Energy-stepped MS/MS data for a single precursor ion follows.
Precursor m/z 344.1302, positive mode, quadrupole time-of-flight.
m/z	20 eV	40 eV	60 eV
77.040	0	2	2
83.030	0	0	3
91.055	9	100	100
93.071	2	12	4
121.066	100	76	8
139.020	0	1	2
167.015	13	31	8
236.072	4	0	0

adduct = [M+H]+
fragments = 167.015 C8H4FO3+
formula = C19H18FNO4
smiles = c1ccc(CN(C(=O)c2ccc(C(=O)O)cc2F)C2CC2)c(OC)c1
